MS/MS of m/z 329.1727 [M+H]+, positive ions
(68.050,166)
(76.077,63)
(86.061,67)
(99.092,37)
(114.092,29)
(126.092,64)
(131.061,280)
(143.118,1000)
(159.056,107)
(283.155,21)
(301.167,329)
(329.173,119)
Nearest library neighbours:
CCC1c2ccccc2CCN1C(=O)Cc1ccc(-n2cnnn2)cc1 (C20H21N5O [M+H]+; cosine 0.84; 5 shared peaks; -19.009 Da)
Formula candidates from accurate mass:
C10H26Cl2N8 (-1.0 ppm), C16H20N6O2 (+2.0 ppm), C15H24F4O3 (-2.2 ppm), C15H24N2O6 (+6.1 ppm); 45 CHNOPSFCl formulas within 10 ppm
What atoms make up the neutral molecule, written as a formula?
C16H20N6O2
Elucidated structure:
CN1CCOC2CN(C(=O)Cc3ccc(-n4cnnn4)cc3)CC21
Instrument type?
Bruker timsTOF Pro 2
Which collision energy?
20 eV
CCS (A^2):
178.8
